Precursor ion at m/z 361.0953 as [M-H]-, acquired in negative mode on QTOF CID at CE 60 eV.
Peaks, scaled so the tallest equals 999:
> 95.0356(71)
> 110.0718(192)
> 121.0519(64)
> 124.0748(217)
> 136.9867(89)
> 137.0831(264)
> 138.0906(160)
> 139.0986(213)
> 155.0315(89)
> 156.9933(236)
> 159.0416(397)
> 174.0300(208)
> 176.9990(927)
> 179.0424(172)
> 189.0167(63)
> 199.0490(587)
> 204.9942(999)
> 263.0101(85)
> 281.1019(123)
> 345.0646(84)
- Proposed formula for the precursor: C14H16F3N4O2S-
- For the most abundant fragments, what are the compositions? 204.9942 C8H4F3OS-, 176.9990 C7H4F3S-, 156.9933 C7H3F2S-, 139.0986 C6H11N4-, 137.0831 C6H9N4-
- Anyone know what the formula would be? C14H17F3N4O2S
- From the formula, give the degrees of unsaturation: 7
- Give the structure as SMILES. Cc1cc(C(F)(F)F)ccc1S(=O)(=O)Nc1nc(C(C)C)nn1C
